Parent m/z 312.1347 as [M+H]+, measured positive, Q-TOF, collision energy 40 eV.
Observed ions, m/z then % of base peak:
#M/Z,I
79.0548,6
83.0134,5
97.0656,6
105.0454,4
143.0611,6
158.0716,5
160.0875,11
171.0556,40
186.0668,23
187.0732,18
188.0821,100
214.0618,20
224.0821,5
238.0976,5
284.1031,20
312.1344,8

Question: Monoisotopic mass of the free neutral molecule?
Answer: 311.1270
Question: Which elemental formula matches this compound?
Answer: C17H17N3O3
Question: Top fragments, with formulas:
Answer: 188.0821 C10H10N3O+; 186.0668 C10H8N3O+; 171.0556 C10H7N2O+
Question: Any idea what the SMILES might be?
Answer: O=C(Nc1ccc(Oc2cccnc2)nc1)C1C2CCCOC21
